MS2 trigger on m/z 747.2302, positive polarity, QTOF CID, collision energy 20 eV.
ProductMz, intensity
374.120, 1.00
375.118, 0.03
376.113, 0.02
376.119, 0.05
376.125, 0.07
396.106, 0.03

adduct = [2M+H]+
neutral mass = 373.1130
formula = C15H23N3O4S2
